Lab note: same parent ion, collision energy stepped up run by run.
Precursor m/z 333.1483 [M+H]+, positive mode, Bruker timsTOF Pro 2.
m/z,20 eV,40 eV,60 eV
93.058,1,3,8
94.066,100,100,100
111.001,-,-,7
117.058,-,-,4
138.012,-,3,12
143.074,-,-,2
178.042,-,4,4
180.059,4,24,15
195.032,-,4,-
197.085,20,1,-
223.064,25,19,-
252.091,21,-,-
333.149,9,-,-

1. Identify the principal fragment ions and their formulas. 252.091 C12H15ClN3O+; 223.064 C11H12ClN2O+; 197.085 C10H14ClN2+; 180.059 C10H11ClN+; 138.012 C7H5ClN+; 94.066 C6H8N+
2. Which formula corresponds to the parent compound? C17H21ClN4O
3. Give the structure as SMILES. Cn1cccc1CNC(=O)NC1CCN(c2ccc(Cl)cc2)C1
